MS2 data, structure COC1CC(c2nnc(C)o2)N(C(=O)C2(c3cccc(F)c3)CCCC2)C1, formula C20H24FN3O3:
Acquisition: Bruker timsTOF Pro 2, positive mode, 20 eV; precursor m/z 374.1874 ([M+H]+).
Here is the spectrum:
85.040: 3
100.076: 33
109.045: 3
163.092: 100
184.109: 27
290.155: 10
374.188: 27
CCS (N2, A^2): 184.9
